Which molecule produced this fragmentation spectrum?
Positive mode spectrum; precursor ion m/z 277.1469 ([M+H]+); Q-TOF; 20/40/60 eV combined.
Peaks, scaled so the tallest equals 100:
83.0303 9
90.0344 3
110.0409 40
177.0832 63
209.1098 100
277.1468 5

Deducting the [M+H]+ adduct from the precursor gives 277.1469 - 1.0073 = 276.1396 Da.
16 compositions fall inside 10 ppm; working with C14H17FN4O (+3.6 ppm; RDBE 8).
Fragments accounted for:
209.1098 C11H14FN2O+, loss of C3H4N2
177.0832 C10H10FN2+, loss of C4H8N2O
110.0409 C6H5FN+, loss of C8H13N3O
Suggested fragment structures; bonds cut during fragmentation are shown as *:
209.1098 *C1CC(OC)CN1Cc1ccncc1F
177.0832 *C1CC(*)N(Cc2ccncc2F)C1
110.0409 *Cc1ccncc1F
The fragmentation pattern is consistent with c1(F)cnccc1CN1CC(OC)CC1c1ncc[nH]1, formula C14H17FN4O.
